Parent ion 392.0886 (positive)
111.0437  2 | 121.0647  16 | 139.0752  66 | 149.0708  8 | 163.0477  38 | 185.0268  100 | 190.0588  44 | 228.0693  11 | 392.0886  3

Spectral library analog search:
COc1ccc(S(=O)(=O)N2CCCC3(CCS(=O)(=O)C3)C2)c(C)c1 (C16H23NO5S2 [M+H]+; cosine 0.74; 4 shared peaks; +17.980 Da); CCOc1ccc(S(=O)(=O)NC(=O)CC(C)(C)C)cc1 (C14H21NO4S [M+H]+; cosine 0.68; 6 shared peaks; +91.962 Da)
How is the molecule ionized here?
[M+H]+
What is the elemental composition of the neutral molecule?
C15H16F3N3O4S
Write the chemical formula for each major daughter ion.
228.0693 C10H14NO3S+; 190.0588 C7H7F3N3+; 185.0268 C8H9O3S+; 163.0477 C6H6F3N2+; 121.0647 C8H9O+
Enter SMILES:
CCOc1cccc(S(=O)(=O)NC(=O)C(C)n2ccc(C(F)(F)F)n2)c1
Instrument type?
Orbitrap ID-X
Collision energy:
NCE 15%
